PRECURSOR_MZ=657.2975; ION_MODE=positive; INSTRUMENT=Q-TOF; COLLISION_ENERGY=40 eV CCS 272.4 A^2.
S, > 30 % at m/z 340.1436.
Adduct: [2M+Na]+
Formula: C17H20FN3O2
Precursor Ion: C34H40F2N6NaO4+
Fragments: 340.1436 C17H20FN3NaO2+
